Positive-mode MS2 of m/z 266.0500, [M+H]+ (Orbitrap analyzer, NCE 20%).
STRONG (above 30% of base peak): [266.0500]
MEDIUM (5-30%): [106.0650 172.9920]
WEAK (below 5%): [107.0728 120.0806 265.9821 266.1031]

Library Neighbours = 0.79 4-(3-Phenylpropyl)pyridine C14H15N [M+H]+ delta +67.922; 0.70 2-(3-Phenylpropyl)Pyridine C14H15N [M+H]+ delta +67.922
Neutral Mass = 265.0425
Formula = C14H13Cl2N
Name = 4-(3,4-Dichlorophenethyl)aniline
Smiles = Nc1ccc(CCc2ccc(Cl)c(Cl)c2)cc1
